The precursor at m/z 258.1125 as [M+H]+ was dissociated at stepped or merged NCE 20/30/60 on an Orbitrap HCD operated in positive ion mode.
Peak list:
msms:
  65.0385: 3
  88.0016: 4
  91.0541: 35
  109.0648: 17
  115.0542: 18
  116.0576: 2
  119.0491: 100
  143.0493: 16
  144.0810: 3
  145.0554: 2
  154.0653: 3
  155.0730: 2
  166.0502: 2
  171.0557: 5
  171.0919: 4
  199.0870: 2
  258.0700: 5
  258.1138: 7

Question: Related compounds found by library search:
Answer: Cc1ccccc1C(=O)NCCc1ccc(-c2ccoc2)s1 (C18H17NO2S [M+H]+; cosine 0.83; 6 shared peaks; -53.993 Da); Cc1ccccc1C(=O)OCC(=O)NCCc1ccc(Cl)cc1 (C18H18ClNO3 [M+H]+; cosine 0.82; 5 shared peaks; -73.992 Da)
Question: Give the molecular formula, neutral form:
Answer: C15H15NO3
Question: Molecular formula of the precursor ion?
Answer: C15H16NO3+
Question: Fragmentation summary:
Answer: 154.0653 C11H8N+; 119.0491 C8H7O+; 91.0541 C7H7+; 65.0385 C5H5+
Question: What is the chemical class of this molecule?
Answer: Organooxygen compounds / Carbonyl compounds
Question: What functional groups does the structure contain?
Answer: carboxylic acid; ketone; benzene ring
Question: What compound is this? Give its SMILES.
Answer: Cc1ccc(C(=O)c2ccc(CC(=O)O)n2C)cc1
Question: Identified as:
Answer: tolmetin
